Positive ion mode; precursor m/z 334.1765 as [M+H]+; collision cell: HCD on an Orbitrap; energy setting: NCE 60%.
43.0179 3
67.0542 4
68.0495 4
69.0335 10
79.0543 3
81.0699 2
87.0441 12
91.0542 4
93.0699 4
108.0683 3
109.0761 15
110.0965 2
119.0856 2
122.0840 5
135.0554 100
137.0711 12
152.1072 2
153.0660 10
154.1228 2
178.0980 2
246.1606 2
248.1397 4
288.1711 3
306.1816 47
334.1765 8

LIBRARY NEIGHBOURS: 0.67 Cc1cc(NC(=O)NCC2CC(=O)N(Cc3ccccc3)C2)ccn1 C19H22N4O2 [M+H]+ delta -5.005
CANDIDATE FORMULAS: C17H23N3O4 (+1.1 ppm), C12H26F3N3O2S (-1.7 ppm), C16H28ClNO4 (-4.4 ppm); 17 CHNOPSFCl formulas within 5 ppm
FORMULA: C17H23N3O4
SMILES: O=C(O)C1CCC(C2CCN(C(=O)c3cnc4n3CCC4)CC2)O1
